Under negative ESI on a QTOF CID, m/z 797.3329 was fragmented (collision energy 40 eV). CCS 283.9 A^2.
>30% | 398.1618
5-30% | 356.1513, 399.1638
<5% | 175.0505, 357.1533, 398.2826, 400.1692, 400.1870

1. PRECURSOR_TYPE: [2M-H]-
2. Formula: C23H21N5O2
3. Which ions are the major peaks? 398.1618 C23H20N5O2-; 356.1513 C21H18N5O-
4. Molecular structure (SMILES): c1ccccc1-c1cc(C(=O)Nc2cccc(NC(C)=O)c2)c2cnn(CC)c2n1
